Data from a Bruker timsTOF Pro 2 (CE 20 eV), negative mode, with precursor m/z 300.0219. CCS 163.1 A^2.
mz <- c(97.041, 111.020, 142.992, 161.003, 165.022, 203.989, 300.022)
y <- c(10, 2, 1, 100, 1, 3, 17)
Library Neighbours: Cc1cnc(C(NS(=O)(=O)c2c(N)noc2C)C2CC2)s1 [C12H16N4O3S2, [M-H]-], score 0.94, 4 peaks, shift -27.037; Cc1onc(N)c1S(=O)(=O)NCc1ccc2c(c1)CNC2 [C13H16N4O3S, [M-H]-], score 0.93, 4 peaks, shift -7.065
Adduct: [M-H]-
Candidate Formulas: C11H9ClF5NO (-0.4 ppm), C11H12ClN3O3S (+1.3 ppm), C8H16ClN3O3S2 (-9.9 ppm); 60 CHNOPSFCl formulas within 10 ppm
Formula: C11H12ClN3O3S
Fragments: 203.989 C7H7ClNO2S-, 161.003 C4H5N2O3S-, 97.041 C4H5N2O-
Smiles: Cc1onc(N)c1S(=O)(=O)NCc1ccccc1Cl
